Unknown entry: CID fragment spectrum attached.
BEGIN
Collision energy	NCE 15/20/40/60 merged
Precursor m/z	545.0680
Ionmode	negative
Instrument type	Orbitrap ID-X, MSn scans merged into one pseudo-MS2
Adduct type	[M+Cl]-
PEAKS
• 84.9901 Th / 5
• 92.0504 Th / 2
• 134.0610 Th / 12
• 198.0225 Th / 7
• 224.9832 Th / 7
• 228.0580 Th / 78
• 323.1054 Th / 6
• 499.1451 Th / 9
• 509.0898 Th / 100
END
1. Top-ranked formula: C24H22ClF3N2O3S
2. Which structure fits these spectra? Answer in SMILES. O=S(=O)(NCCCN1c2ccccc2CCc2ccc(Cl)cc21)c1ccc(OC(F)(F)F)cc1
3. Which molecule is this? RTC-5
